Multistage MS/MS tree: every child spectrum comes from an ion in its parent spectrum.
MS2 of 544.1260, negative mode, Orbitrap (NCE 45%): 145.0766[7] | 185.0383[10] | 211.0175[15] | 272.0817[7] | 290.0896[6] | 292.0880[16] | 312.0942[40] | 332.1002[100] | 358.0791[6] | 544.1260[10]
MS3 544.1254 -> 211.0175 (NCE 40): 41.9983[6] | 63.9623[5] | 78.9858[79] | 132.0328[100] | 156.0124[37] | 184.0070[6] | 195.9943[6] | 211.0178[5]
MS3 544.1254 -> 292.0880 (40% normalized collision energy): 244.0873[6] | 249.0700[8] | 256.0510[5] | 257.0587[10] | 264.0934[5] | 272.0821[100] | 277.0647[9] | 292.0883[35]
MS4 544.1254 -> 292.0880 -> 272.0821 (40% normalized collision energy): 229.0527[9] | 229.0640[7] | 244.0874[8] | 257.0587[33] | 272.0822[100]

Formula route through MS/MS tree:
C25H21F3N5O4S- -(C17H14F3N3O)-> C8H7N2O3S-
1. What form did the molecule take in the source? [M-H]-
2. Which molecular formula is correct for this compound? C25H22F3N5O4S
3. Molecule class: Pyridines and derivatives / Pyrazolylpyridines
4. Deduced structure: Cc1c(-c2ccnn2C)cc(C(=O)NCc2ccc(S(C)(=O)=O)cn2)c(=O)n1-c1cccc(C(F)(F)F)c1
